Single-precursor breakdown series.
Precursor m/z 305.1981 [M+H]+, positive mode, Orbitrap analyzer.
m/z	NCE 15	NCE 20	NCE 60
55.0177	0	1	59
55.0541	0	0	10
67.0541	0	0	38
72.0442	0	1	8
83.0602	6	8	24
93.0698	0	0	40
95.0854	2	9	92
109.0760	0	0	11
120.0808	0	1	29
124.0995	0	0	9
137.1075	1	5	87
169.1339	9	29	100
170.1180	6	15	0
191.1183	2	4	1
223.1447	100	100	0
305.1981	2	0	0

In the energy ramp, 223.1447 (C12H19N2O2+) starts as the base peak and 169.1339 (C9H17N2O+) ends as it.
FRAGMENTS	223.1447 C12H19N2O2+, 169.1339 C9H17N2O+, 137.1075 C8H13N2+, 109.0760 C6H9N2+, 95.0854 C7H11+, 93.0698 C7H9+, 83.0602 C4H7N2+, 67.0541 C5H7+
FORMULA	C16H24N4O2
SMILES	Cc1cnn(CCc2nc(C3(COC)CCCCC3)no2)c1
